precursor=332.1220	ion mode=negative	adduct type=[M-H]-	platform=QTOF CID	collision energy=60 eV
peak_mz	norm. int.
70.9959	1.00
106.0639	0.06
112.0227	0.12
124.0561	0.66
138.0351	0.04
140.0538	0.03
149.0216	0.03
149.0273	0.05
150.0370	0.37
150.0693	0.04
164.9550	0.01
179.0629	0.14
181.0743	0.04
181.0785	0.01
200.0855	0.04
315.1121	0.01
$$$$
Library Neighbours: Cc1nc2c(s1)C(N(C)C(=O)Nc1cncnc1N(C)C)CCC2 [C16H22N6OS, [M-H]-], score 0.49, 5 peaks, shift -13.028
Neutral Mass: 333.1311
Formula: C17H20FN3OS
Rdbe: 9
Groups: urea, benzene ring, thiazole, aryl fluoride
Smiles: Cc1nc2c(s1)C(N(C)C(=O)Nc1ccc(F)cc1C)CCC2
